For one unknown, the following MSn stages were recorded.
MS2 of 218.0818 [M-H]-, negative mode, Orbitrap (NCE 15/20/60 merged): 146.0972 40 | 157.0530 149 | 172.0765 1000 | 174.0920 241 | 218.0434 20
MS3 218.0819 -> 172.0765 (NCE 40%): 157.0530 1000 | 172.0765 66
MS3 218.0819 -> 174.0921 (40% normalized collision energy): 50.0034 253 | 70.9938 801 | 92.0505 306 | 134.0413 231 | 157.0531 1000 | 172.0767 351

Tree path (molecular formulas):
C12H12NO3- -(CH2O2)-> C11H10NO-
C12H12NO3- -(CO2)-> C11H12NO-
1. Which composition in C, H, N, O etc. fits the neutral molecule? C12H13NO3
2. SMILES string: CN1C(=O)CC(C)(C(=O)O)c2ccccc21
3. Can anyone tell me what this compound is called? 1,4-dimethyl-2-oxo-1,2,3,4-tetrahydroquinoline-4-carboxylic acid
